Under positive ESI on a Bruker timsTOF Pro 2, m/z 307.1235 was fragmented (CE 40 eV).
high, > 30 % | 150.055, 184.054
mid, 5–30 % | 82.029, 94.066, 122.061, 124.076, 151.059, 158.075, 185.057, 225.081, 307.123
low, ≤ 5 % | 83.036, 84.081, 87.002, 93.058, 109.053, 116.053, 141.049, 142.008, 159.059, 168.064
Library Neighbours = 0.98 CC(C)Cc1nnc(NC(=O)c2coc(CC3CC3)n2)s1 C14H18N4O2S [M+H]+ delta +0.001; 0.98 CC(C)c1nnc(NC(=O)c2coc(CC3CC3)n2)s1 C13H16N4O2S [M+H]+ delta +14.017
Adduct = [M+H]+
Candidate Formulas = C14H24ClO3P (+3.5 ppm), C14H18N4O2S (+3.8 ppm), C8H18ClF3N6O (-6.7 ppm), C8H21Cl2FN6O (+7.9 ppm); 44 CHNOPSFCl formulas within 10 ppm
Formula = C14H18N4O2S
Fragments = 225.081 C9H13N4OS+, 184.054 C7H10N3OS+, 158.075 C6H12N3S+, 150.055 C8H8NO2+, 124.076 C7H10NO+, 122.061 C7H8NO+, 94.066 C6H8N+, 82.029 C4H4NO+
Smiles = CCCCc1nnc(NC(=O)c2coc(CC3CC3)n2)s1
